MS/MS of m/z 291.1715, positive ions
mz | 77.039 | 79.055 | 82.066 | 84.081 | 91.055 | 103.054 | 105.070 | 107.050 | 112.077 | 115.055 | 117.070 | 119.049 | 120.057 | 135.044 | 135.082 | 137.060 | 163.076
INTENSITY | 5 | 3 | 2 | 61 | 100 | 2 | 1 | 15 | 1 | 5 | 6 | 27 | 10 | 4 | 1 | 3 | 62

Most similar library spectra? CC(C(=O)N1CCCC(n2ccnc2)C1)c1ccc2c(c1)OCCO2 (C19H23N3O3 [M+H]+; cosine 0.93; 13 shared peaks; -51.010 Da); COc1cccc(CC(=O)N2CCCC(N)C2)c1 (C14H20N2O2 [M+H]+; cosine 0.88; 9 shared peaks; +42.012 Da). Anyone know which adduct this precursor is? [M+H]+. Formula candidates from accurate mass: C16H22N2O3 (+4.1 ppm), C10H23N6O2P (+7.6 ppm), C11H20F2N6O (-8.4 ppm); 16 CHNOPSFCl formulas within 10 ppm. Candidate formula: C16H22N2O3. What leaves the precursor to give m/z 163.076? C6H12N2O. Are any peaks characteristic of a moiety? 107.050 = hydroxybenzyl, 91.055 = benzyl/tropylium, 84.081 = tetrahydropyridinium (piperidine type), 77.039 = phenyl. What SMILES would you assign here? c1c(CCNC(=O)C2CCCNC2)ccc2c1OCCO2. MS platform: Bruker timsTOF Pro 2. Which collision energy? 60 eV.
